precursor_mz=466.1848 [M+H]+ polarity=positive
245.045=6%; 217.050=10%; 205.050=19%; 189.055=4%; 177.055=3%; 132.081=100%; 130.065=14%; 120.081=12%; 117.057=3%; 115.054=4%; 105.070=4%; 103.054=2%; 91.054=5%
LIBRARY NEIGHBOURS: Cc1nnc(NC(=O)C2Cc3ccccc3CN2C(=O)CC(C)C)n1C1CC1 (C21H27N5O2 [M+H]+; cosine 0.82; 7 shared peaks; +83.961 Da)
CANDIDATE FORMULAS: C20H34ClFN3O2PS (-1.4 ppm), C18H34ClF2NO6S (+2.5 ppm), C26H27NO7 (-2.6 ppm), C15H33Cl2N5O7 (+3.9 ppm), C20H33Cl2N3O5 (-4.7 ppm); 106 CHNOPSFCl formulas within 5 ppm
FORMULA: C26H27NO7
GROUPS: carboxylic acid, amide, benzene ring
SMILES: Cc1cc(=O)oc2c3c(cc(OCC(=O)NC(Cc4ccccc4)C(=O)O)c12)OC(C)(C)CC3
INSTRUMENT: Orbitrap ID-X
COLLISION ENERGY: NCE 60
